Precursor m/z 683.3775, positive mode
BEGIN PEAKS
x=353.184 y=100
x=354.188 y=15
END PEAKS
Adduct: [2M+Na]+
Formula: C19H26N2O3
Fragments: 353.184 C19H26N2NaO3+
Instrument: Bruker timsTOF Pro 2
Collision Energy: 40 eV
Ccs: 272.1
